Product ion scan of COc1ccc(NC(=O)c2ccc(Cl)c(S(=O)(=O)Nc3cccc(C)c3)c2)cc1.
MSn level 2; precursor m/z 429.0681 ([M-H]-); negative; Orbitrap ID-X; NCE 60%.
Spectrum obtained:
105.0580	3
106.0655	100
134.0241	21
154.0055	4
170.0270	4
179.0731	18
180.0809	16
182.0600	6
211.0626	6
215.0501	3
243.0348	30
244.0157	16
244.0431	4
246.0220	3
259.0396	3
262.0262	6
313.0971	4
350.0817	4
